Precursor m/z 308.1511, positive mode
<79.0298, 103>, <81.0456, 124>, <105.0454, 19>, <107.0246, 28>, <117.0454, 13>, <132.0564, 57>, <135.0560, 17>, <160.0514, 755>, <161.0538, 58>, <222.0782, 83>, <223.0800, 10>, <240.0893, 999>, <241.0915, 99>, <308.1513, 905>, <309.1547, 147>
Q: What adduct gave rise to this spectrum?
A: [M+H]+
Q: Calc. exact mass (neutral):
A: 307.1433
Q: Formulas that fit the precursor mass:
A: C17H17N5O (+1.7 ppm), C13H25NO5S (-4.9 ppm), C9H21F4N5S (-5.1 ppm), C11H19F2N5O3 (-5.8 ppm), C16H21NO5 (+6.0 ppm); 24 CHNOPSFCl formulas within 10 ppm
Q: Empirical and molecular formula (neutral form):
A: C17H17N5O
Q: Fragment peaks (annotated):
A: 240.0893 C12H10N5O+; 222.0782 C12H8N5+; 160.0514 C8H6N3O+; 81.0456 C4H5N2+; 79.0298 C4H3N2+
Q: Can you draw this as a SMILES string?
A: c1cnc(C(=O)Nc2nc3ccccc3n2C2CCCC2)cn1
Q: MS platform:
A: Bruker timsTOF Pro 2
Q: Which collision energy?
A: stepped 20/40/60 eV
Q: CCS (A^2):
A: 169.5
